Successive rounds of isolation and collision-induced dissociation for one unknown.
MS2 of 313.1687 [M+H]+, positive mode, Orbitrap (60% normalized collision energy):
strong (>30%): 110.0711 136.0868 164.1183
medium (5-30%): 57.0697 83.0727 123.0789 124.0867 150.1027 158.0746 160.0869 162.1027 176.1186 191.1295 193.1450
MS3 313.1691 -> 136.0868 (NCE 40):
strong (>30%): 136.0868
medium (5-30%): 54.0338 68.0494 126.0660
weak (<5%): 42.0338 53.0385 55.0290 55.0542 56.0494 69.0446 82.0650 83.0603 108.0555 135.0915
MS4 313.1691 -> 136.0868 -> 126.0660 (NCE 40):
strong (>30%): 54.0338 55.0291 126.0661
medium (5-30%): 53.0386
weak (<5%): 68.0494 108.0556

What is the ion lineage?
C14H25N4O2S+ -(C7H15NO2S)-> C7H10N3+
Formula	C14H24N4O2S
Smiles	CC(C)CS(=O)(=O)N1CCCC(c2nnc3n2CCC3)C1
Name	1-(2-methylpropanesulfonyl)-3-{5H,6H,7H-pyrrolo[2,1-c][1,2,4]triazol-3-yl}piperidine
